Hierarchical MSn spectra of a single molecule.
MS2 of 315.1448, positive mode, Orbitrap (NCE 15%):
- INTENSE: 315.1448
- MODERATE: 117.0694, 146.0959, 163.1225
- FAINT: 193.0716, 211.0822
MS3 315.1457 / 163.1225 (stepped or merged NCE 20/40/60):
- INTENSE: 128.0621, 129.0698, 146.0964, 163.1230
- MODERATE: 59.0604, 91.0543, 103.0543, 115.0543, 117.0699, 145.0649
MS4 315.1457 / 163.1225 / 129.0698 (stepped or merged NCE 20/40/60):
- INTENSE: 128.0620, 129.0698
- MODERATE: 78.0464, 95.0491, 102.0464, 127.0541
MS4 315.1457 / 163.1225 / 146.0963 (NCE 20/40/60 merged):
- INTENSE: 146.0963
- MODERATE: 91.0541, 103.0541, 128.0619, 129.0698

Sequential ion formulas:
C16H19N4O3+, minus C6H4N2O3 gives C10H15N2+, minus H6N2 gives C10H9+
C16H19N4O3+, minus C6H4N2O3 gives C10H15N2+, minus H3N gives C10H12N+
ADDUCT	[M+H]+
FORMULA	C16H18N4O3
SMILES	Cn1c(=O)[nH]cc(C(=O)N2CC(N)C(c3ccccc3)C2)c1=O
NAME	5-[(3S,4R)-3-amino-4-phenylpyrrolidine-1-carbonyl]-3-methyl-1,2,3,4-tetrahydropyrimidine-2,4-dione
